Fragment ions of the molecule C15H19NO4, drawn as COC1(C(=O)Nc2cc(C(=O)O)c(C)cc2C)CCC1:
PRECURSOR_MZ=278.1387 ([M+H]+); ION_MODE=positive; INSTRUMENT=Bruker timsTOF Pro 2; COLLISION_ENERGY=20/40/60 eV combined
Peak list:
260.1284=20 [C15H18NO3+] | 246.1131=100 [C14H16NO3+] | 228.1028=30 [C14H14NO2+] | 200.1071=13 [C13H14NO+] | 164.0713=16 [C9H10NO2+] | 160.0763=13 [C10H10NO+] | 156.0812=12 [C11H10N+] | 144.0813=13 [C10H10N+] | 130.0663=11 [C9H8N+] | 85.0650=77 [C5H9O+] | 77.0389=12 [C6H5+]
